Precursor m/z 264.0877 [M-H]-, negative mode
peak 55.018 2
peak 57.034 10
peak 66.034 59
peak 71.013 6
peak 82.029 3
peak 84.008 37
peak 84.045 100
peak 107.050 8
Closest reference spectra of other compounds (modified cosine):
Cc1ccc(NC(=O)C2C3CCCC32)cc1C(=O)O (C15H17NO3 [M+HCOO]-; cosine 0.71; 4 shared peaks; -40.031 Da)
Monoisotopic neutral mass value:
265.0950
What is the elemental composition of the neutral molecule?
C13H15NO5
Major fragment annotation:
84.045 C4H6NO-, 84.008 C3H2NO2-, 66.034 C4H4N-
Structure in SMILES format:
O=C(O)C1CC(O)CN1C(=O)OCc1ccccc1
MS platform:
Orbitrap ID-X
Collision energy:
NCE 60%
